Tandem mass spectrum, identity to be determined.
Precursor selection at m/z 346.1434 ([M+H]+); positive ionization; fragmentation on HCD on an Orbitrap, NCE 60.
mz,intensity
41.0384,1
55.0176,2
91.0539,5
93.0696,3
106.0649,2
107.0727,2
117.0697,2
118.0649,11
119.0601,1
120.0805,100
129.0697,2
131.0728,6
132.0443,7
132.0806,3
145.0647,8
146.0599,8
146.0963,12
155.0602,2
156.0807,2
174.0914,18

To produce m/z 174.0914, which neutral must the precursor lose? C11H8O2
What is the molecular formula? C22H19NO3
Index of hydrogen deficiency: 14
Enter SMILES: c1cc(C)ccc1N1CC(C(=O)Oc2cccc3ccccc23)CC1=O
